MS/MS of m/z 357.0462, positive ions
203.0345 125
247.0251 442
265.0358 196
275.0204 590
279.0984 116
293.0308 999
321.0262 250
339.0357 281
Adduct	[M+H]+
Candidate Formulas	C8H13F4N2O7P (-2.0 ppm), C14H12O11 (+2.7 ppm), C7H13Cl2F3N6O3 (+3.1 ppm), C8H5F5N8O3 (-4.4 ppm); 81 CHNOPSFCl formulas within 5 ppm
Formula	C14H12O11
Precursor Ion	C14H13O11+
Class	Benzenoids / Benzene and substituted derivatives
Groups	carboxylic acid, lactone, phenol, benzene ring
Smiles	O=C(O)CC(C(=O)O)C1c2c(cc(O)c(O)c2O)C(=O)OC1C(=O)O
Name	(2R)-2-[(3S)-3-carboxy-5,6,7-trihydroxy-1-oxo-3,4-dihydro-1H-2-benzopyran-4-yl]butanedioic acid
Reported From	Phyllanthus emblica, Terminalia chebula, Terminalia citrina
Instrument	Orbitrap ID-X
Collision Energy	NCE 20
